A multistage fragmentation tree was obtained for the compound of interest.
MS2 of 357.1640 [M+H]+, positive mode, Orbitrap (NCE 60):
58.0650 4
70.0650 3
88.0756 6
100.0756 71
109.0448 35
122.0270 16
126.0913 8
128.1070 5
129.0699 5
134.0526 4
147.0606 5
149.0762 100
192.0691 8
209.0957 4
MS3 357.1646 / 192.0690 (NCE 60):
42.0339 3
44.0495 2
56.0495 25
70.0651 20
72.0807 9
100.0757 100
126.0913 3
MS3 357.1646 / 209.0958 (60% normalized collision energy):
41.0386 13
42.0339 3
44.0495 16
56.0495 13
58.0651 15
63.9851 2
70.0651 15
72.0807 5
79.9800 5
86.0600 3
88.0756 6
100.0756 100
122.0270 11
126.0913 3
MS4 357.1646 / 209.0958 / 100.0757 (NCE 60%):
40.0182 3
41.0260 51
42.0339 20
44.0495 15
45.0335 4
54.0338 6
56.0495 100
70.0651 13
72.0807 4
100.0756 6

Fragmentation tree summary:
C17H26FN2O3S+, minus C10H12FN gives C7H14NO3S+
C17H26FN2O3S+, minus C10H9F gives C7H17N2O3S+, minus C2H7NO2S gives C5H10NO+
1. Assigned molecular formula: C17H25FN2O3S
2. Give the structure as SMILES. O=S(=O)(CCCN1CCOCC1)NC1CCCc2ccc(F)cc21
